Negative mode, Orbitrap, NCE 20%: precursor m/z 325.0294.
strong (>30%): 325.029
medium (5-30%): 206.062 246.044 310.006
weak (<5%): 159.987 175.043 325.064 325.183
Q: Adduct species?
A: [M-H]-
Q: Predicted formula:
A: C13H11FN2O5S
Q: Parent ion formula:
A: C13H10FN2O5S-
Q: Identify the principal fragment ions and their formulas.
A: 310.006 C12H7FN2O5S-
Q: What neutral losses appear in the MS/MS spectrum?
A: CH3 (a methyl radical) to 310.006
Q: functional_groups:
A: carboxylic acid; methoxy; aniline nitrogen; sulfonamide; benzene ring; pyridine; aryl fluoride
Q: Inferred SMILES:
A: COc1ccc(C(=O)O)cc1NS(=O)(=O)c1cncc(F)c1
